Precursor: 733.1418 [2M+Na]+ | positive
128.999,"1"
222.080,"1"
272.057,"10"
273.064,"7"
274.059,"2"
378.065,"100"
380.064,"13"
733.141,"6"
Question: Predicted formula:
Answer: C15H18ClN3O3S
Question: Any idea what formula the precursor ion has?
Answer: C30H36Cl2N6NaO6S2+
Question: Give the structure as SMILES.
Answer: Cn1c(NC(=O)C(C)(C)S(=O)(=O)C2CC2)nc2cccc(Cl)c21
Question: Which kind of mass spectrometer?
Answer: Bruker timsTOF Pro 2
Question: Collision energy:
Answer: 20/40/60 eV combined
Question: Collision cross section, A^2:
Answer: 240.0
